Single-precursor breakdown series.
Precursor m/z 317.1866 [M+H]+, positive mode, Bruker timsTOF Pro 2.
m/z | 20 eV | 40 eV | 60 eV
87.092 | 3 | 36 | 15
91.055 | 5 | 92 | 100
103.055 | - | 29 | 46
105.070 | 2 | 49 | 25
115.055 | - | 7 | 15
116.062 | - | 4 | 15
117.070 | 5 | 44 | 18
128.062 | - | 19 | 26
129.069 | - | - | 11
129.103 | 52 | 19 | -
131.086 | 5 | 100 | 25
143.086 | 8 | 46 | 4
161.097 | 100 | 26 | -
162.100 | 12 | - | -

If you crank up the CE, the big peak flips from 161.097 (C11H13O+) to 91.055 (C7H7+).
- What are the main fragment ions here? 161.097 C11H13O+, 143.086 C11H11+, 131.086 C10H11+, 129.103 C6H13N2O+, 128.062 C10H8+, 117.070 C9H9+, 116.062 C9H8+, 115.055 C9H7+
- Molecular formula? C18H24N2O3
- Please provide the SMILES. CC(=O)N1CCN(C(=O)C2(c3ccccc3)CCOCC2)CC1
